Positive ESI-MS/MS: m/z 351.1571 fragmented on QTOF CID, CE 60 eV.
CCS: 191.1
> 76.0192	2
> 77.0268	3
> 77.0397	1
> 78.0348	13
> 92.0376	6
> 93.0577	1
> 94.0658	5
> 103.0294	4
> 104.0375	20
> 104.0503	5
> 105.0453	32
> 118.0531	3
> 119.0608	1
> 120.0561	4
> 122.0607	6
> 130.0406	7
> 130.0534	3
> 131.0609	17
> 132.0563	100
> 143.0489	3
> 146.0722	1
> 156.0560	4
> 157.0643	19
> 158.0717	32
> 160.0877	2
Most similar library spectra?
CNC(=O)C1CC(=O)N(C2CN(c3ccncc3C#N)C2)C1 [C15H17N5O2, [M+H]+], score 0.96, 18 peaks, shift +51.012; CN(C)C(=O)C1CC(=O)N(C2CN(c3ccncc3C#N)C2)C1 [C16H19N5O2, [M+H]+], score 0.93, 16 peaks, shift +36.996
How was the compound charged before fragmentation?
[M+H]+
What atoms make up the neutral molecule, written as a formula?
C18H18N6O2
Interpreted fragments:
158.0717 C9H8N3+; 132.0563 C7H6N3+; 131.0609 C8H7N2+; 105.0453 C6H5N2+; 104.0375 C6H4N2+
What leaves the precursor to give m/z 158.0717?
C9H11N3O2
How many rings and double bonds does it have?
13
Putative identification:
4-{3-[4-(3-cyclopropyl-1,2,4-oxadiazol-5-yl)-2-oxopyrrolidin-1-yl]azetidin-1-yl}pyridine-3-carbonitrile
Best-matching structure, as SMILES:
N#Cc1cnccc1N1CC(N2CC(c3nc(C4CC4)no3)CC2=O)C1
